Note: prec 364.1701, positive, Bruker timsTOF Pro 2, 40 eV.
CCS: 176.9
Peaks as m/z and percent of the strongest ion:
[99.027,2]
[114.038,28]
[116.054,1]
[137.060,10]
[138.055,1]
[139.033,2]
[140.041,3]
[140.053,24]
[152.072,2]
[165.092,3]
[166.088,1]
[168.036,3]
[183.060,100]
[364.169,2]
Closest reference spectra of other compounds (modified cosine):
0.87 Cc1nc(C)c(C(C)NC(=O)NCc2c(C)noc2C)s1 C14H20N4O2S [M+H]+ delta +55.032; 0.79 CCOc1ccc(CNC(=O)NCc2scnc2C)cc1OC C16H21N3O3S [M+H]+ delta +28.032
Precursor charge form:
[M+H]+
Q: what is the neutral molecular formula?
C18H25N3O3S
Assigned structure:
O(C)c1cc(CNC(=O)NC(C)c2sc(C)nc2C)ccc1OCC
